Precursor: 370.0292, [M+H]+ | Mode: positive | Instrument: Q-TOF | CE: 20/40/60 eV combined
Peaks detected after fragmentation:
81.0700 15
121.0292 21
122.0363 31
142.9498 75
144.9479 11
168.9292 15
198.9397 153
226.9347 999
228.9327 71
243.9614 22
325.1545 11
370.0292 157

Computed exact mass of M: 369.0212. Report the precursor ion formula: C15H17BrNO5+. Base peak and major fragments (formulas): 226.9347 C8H4BrO3+, 198.9397 C7H4BrO2+, 142.9498 C5H4Br+, 122.0363 C7H6O2+. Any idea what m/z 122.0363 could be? C7H6O2+. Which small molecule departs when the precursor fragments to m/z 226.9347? C7H13NO2. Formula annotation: C15H16BrNO5. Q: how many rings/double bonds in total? 8. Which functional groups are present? carboxylic acid, amide, benzene ring, aryl bromide. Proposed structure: O=C(NC1CCC(C(=O)O)CC1)c1cc2c(cc1Br)OCO2.
